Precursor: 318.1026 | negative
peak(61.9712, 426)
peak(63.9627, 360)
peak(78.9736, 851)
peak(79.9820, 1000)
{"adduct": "[M-H]-", "formula": "C14H17N5O2S", "fragments": "79.9820 H2NO2S-, 78.9736 HNO2S-, 61.9712 NOS-", "smiles": "N#Cc1c(N2CCC(CS(N)(=O)=O)CC2)nc2ccccn12", "name": "(1-{3-cyanoimidazo[1,2-a]pyridin-2-yl}piperidin-4-yl)methanesulfonamide", "instrument": "Bruker timsTOF Pro 2", "collision_energy": "60 eV", "ccs": "184.2"}
